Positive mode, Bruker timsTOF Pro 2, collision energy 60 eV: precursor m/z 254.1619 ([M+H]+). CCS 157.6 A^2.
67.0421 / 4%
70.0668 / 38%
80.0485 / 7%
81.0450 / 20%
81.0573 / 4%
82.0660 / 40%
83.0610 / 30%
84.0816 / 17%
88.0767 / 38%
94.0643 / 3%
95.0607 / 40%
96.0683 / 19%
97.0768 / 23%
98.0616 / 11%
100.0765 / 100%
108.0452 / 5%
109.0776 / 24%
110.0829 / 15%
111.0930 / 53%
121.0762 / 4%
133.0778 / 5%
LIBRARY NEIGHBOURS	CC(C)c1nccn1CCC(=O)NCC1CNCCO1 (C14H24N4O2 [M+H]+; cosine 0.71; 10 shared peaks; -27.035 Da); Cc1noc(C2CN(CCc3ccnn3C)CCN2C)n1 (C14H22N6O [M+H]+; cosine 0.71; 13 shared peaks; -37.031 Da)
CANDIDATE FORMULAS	C11H19N5O2 (+3.0 ppm), C10H24ClN3O2 (-4.3 ppm), C6H20ClN9 (+6.3 ppm); 6 CHNOPSFCl formulas within 10 ppm
FORMULA	C11H19N5O2
FRAGMENTS	111.0930 C6H11N2+; 100.0765 C5H10NO+; 95.0607 C5H7N2+
GROUPS	amide, tertiary amine, morpholine
SMILES	CN(CC(=O)N1CCOCC1)Cc1cn(C)nn1
